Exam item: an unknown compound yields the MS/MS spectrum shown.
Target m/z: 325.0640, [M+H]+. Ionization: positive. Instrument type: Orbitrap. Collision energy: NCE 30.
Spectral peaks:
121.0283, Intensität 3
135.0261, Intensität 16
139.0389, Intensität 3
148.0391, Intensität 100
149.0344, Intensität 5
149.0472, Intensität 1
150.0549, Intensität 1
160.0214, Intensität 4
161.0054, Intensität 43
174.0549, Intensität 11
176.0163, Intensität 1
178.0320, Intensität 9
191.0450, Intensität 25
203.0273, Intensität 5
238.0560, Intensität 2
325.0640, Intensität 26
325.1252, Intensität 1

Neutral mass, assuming [M+H]+: 325.0640 - 1.0073 = 324.0567 Da.
My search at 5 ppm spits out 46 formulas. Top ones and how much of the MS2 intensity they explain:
C17H12N2O3S -0.4 ppm, 100%
C8H14FN6O3PS -0.8 ppm, 100%
C14H13FN2O4S -4.0 ppm, 100%
Fragment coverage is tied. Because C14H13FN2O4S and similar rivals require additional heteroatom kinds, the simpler C17H12N2O3S is chosen (-0.4 ppm; RDBE 13).
Can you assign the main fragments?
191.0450 C9H7N2O3+, loss of C8H6S
178.0320 C9H8NOS+, loss of C8H5NO2
161.0054 C9H5OS+, loss of C8H8N2O2
148.0391 C8H6NO2+, loss of C9H7NOS
135.0261 C8H7S+, loss of C9H6N2O3
Fragments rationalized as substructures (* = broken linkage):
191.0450 *C(=O)NN=Cc1ccc2c(c1)OCO2
178.0320 *NC(=O)c1csc2ccccc12
161.0054 *C(=O)c1csc2ccccc12
148.0391 *N=Cc1ccc2c(c1)OCO2
Pretty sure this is O=C(NN=Cc1ccc2c(c1)OCO2)c1csc2ccccc12 - formula checks out as C17H12N2O3S.
